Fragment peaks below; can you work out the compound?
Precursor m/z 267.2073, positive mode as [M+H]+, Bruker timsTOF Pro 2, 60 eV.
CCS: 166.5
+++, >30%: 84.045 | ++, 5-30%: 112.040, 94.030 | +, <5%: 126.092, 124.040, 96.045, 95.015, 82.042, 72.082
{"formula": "C15H26N2O2", "smiles": "CC(C)N1CC(C(=O)N2CC(C)(C)C2(C)C)CC1=O"}
